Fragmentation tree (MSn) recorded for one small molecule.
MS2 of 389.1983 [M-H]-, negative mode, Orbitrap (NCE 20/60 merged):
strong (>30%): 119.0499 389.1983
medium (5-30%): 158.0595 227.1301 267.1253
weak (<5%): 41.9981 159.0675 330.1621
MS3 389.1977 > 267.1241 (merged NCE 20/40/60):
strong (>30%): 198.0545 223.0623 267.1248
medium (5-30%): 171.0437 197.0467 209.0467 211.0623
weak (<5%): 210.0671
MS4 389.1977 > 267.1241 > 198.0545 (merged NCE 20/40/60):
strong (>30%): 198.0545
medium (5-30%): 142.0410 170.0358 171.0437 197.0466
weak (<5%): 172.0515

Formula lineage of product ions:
C23H25N4O2- -(C8H10O)-> C15H15N4O- -(C5H9)-> C10H6N4O-
FORMULA: C23H26N4O2
SMILES: COc1ccc(CCC(=O)Nc2ccc3ncnc(N4CCCCC4)c3c2)cc1
NAME: 3-(4-METHOXYPHENYL)-N-[4-(PIPERIDIN-1-YL)QUINAZOLIN-6-YL]PROPANAMIDE
